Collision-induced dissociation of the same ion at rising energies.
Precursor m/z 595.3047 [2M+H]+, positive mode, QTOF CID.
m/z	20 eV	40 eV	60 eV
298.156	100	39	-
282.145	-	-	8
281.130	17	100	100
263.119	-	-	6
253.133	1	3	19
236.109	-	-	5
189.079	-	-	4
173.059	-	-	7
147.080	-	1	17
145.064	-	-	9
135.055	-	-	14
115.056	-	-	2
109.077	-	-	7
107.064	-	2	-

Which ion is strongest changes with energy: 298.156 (C17H20N3O2+) at the low end, 281.130 (C17H17N2O2+) at the high end.
Question: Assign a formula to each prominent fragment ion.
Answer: 298.156 C17H20N3O2+; 281.130 C17H17N2O2+; 147.080 C10H11O+; 135.055 C7H7N2O+
Question: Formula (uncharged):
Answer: C17H19N3O2
Question: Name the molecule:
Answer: 1-amino-4-methoxy-N-[(pyridin-3-yl)methyl]-2,3-dihydro-1H-indene-1-carboxamide
Question: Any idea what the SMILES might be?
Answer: COc1cccc2c1CCC2(N)C(=O)NCc1cccnc1
